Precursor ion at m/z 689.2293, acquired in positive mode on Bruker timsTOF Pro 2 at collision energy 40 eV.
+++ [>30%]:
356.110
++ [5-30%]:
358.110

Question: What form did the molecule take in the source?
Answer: [2M+Na]+
Question: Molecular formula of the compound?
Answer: C18H20FNO2S
